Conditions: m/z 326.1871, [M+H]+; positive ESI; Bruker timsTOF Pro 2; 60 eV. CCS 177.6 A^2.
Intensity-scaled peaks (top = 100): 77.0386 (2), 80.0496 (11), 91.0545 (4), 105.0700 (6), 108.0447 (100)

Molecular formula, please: C19H23N3O2
Structure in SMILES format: Cc1[nH]ccc1C(=O)NC1CCN(C(=O)CCc2ccccc2)C1
Give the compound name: 2-methyl-N-[1-(3-phenylpropanoyl)pyrrolidin-3-yl]-1H-pyrrole-3-carboxamide
